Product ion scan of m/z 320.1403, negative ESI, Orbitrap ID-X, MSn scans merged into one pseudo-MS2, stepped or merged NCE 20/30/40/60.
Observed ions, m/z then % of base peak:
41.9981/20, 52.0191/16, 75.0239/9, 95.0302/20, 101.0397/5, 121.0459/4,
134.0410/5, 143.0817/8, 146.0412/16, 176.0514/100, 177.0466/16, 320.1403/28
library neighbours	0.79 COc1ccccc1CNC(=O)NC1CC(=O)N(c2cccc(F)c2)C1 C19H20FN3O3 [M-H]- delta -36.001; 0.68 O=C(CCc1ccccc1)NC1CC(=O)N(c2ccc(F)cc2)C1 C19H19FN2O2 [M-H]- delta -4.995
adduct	[M-H]-
candidate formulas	C11H20F5N3O2 (0.0 ppm), C10H21FN7O2P (-0.8 ppm), C12H24F4NO2P (-1.6 ppm), C16H20FN3O3 (-4.0 ppm); 18 CHNOPSFCl formulas within 5 ppm
formula	C16H20FN3O3
precursor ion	C16H19FN3O3-
fragments	176.0514 C10H7FNO-, 95.0302 C6H4F-, 41.9981 CNO-
smiles	O=C(NC1CC(=O)N(c2cccc(F)c2)C1)N1CCC(O)CC1
